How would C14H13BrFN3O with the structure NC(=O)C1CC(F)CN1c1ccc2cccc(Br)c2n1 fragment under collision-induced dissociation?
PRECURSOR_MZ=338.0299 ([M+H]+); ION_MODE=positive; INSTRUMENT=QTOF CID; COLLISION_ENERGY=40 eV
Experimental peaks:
large [30-100%]: [273.0025 / 293.0088]
medium [5-30%]: [194.0851 / 205.9609]
small [0-5%]: [193.0767]
